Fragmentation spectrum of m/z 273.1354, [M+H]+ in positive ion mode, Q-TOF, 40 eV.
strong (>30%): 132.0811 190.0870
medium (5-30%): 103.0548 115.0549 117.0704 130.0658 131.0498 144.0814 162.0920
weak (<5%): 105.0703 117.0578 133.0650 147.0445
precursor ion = C14H17N4O2+
fragments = 190.0870 C11H12NO2+, 162.0920 C10H12NO+, 132.0811 C9H10N+
formula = C14H16N4O2
rdbe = 9
smiles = C1C(C(=O)O)c2ccccc2CN1Cc1ncnn1C
